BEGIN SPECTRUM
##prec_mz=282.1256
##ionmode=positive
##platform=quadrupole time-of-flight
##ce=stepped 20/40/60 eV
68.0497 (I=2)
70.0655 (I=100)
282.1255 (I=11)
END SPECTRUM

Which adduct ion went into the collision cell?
[M+H]+
What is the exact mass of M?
281.1176
Formula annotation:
C13H16FN3O3
Compound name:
methyl N-[2-fluoro-5-(pyrrolidine-2-amido)phenyl]carbamate
Candidate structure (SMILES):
COC(=O)Nc1cc(NC(=O)C2CCCN2)ccc1F
